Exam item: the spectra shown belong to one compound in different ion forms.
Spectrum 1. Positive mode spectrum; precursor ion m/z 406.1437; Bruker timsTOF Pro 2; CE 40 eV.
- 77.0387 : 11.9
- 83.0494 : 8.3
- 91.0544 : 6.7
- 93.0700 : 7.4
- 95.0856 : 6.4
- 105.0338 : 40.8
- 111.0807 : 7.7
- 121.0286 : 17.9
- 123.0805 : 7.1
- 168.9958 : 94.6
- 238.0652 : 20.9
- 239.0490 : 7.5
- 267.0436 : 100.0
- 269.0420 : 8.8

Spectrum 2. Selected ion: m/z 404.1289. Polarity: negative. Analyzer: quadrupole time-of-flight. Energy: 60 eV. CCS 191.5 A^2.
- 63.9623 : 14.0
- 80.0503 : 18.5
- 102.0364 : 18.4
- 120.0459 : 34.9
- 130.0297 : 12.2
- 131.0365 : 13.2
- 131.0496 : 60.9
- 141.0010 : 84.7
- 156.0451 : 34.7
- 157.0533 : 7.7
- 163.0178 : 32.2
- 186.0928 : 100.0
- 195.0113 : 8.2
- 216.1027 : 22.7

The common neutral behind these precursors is 405.1364 from 406.1437 as [M+H]+, 405.1362 from 404.1289 as [M-H]-.
1. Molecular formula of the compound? C19H23N3O5S
2. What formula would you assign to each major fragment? from the [M+H]+ precursor, 267.0436 C11H11N2O4S+; 168.9958 C7H5O3S+; 121.0286 C7H5O2+; 105.0338 C7H5O+; 77.0387 C6H5+
3. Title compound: N-[1-(oxan-4-yl)prop-2-yn-1-yl]-3-[(3-oxopiperazin-1-yl)sulfonyl]benzamide
4. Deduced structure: C#CC(NC(=O)c1cccc(S(=O)(=O)N2CCNC(=O)C2)c1)C1CCOCC1
